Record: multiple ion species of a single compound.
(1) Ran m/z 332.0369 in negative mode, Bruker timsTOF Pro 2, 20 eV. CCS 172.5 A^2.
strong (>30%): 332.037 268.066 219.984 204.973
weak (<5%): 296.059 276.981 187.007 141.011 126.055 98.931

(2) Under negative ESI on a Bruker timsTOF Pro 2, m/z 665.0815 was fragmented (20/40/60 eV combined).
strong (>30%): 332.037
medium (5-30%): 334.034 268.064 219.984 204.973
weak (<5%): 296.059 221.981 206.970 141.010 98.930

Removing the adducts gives 333.0442 from 332.0369 as [M-H]-; 333.0444 from 665.0815 as [2M-H]-.
{"formula": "C13H16ClNO5S", "fragments": "from the [2M-H]- precursor, 332.037 C13H15ClNO5S-; 268.064 C12H14NO4S-; 219.984 C7H7ClNO3S-; 204.973 C7H6ClO3S-", "smiles": "C=C(C)CC(NS(=O)(=O)c1ccc(OC)cc1Cl)C(=O)O"}
